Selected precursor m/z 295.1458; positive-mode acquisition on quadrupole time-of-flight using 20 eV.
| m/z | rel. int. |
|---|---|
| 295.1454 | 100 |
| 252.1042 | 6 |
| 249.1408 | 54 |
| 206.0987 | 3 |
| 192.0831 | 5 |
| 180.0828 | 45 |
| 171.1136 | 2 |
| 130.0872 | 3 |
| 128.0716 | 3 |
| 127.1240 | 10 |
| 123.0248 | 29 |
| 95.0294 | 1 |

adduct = [M+H]+
precursor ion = C15H20FN2O3+
fragments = 252.1042 C13H15FNO3+; 249.1408 C14H18FN2O+; 180.0828 C10H11FNO+; 127.1240 C7H15N2+; 123.0248 C7H4FO+
formula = C15H19FN2O3
rdbe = 7
groups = carboxylic acid; amide; tertiary amine; benzene ring; aryl fluoride
smiles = CC(C(=O)O)N1CCCN(C(=O)c2ccc(F)cc2)CC1
